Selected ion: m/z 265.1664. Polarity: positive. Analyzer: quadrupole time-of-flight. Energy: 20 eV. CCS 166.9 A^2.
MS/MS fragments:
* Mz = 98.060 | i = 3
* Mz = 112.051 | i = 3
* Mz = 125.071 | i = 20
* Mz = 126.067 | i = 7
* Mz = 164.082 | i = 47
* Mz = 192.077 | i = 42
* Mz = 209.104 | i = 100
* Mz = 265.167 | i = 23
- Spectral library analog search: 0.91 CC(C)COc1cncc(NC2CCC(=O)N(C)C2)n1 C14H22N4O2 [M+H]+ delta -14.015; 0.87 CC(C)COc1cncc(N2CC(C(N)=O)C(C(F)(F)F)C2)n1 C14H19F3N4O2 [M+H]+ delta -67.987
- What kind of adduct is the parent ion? [M+H]+
- Calculate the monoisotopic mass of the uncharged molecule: 264.1586
- Formula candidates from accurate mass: C13H20N4O2 (+1.9 ppm), C13H28OS2 (+3.7 ppm), C12H25ClN2O2 (-5.0 ppm); 7 CHNOPSFCl formulas within 10 ppm
- Top-ranked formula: C13H20N4O2
- Which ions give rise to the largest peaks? 209.104 C9H13N4O2+, 192.077 C9H10N3O2+, 164.082 C8H10N3O+, 126.067 C5H8N3O+
- What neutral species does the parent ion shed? C4H8 (butene) to 209.104
- Molecular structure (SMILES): CC(C)COc1cncc(NCC2CCC(=O)N2)n1
- Which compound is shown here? 5-({[6-(2-methylpropoxy)pyrazin-2-yl]amino}methyl)pyrrolidin-2-one
